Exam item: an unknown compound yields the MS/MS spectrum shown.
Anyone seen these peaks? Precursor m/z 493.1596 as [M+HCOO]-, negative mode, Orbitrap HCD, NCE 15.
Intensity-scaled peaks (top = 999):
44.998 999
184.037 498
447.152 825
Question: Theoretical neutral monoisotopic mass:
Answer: 448.1610
Question: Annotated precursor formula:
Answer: C24H24F3N2O6-
Question: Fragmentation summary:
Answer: 447.152 C23H22F3N2O4-, 184.037 C9H5F3N-
Question: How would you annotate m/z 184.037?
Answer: C9H5F3N-
Question: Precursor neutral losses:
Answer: CH2O2 (formic acid from the adduct) to 447.152
Question: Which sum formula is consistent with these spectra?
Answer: C23H23F3N2O4
Question: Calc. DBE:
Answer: 12
Question: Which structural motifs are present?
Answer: amide; methoxy; benzene ring; indole; trifluoromethyl
Question: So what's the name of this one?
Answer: TG6-10-1
Question: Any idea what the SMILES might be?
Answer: COc1cc(C=CC(=O)NCCn2c(C(F)(F)F)cc3ccccc32)cc(OC)c1OC
